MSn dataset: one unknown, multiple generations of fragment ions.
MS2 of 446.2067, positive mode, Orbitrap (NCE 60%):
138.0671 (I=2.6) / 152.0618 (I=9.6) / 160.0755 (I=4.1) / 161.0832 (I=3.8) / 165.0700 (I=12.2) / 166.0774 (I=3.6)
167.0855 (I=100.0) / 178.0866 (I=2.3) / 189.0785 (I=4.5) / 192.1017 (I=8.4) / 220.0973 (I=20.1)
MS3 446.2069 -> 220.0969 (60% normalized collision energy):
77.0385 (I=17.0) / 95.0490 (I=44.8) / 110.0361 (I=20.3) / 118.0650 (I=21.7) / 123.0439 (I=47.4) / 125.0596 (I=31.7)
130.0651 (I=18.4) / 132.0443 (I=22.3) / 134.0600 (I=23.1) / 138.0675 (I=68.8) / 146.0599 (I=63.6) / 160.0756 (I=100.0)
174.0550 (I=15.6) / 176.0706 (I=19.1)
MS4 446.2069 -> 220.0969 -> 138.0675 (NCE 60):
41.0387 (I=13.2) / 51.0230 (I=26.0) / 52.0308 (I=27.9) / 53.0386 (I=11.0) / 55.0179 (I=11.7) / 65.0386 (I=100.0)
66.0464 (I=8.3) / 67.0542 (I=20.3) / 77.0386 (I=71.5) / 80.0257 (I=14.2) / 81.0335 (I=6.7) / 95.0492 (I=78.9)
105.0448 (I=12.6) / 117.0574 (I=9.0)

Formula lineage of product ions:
C26H28N3O4+ -(C14H14N2O)-> C12H14NO3+ -(C4H4NO)-> C8H10O2+
1. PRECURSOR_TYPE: [M+H]+
2. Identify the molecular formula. C26H27N3O4
3. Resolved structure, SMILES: c1(C(NC(=O)NC2CC(=O)N(c3ccc(OC)c(OC)c3)C2)c2ccccc2)ccccc1
